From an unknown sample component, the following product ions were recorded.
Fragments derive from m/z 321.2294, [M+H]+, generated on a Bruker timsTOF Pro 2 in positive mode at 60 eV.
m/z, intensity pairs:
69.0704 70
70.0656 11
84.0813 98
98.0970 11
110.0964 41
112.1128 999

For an [M+H]+ ion, the uncharged species has mass 321.2294 - 1.0073 = 320.2221 Da.
Formula: C17H28N4O2, +2.8 ppm, RDBE 6 (one of 12 candidates at 10 ppm).
The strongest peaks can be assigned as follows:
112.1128 C7H14N+, loss of C10H15N3O2
110.0964 C7H12N+, loss of C10H17N3O2
84.0813 C5H10N+, loss of C12H19N3O2; tetrahydropyridinium (piperidine type)
69.0704 C5H9+, loss of C12H20N4O2
Fragment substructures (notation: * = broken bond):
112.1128 *CCN1CCCCC1
110.0964 *CCN1CCCCC1
84.0813 *N1CCCCC1
69.0704 *CCCCC*
Our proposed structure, O=C(NC1CCC(O)CC1)c1cnn(CCN2CCCCC2)c1, matches the formula C17H28N4O2.
A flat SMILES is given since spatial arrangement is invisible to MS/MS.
